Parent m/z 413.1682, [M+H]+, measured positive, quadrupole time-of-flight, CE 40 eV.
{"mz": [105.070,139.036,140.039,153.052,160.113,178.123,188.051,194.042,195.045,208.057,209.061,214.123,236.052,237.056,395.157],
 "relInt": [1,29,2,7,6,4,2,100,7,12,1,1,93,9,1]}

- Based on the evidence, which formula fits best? C23H22F2N2O3
- Annotated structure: CC1CN(C(=O)CCc2ncc(-c3c(F)cccc3F)o2)CC(c2ccccc2)O1
